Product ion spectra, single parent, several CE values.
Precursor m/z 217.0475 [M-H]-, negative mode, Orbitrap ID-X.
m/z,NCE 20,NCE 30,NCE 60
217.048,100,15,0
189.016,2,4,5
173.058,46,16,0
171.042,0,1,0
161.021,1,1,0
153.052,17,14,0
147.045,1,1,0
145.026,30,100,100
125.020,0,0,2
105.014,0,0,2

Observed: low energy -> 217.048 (C10H8F3O2-) base peak; high energy -> 145.026 (C7H4F3-) base peak.
fragments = 173.058 C9H8F3-; 153.052 C9H7F2-; 145.026 C7H4F3-
formula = C10H9F3O2
smiles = O=C(O)CCc1cccc(C(F)(F)F)c1
